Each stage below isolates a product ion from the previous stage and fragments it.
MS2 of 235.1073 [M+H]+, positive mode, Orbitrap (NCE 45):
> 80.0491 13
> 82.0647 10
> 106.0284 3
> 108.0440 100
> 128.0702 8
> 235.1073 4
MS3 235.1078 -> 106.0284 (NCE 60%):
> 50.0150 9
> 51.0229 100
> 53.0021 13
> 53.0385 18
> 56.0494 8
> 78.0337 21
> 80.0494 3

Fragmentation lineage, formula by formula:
C12H15N2O3+ -(C6H11NO2)-> C6H4NO+
Q: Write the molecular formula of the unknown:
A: C12H14N2O3
Q: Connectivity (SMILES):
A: O=C(O)C1CCN(C(=O)c2cccnc2)CC1
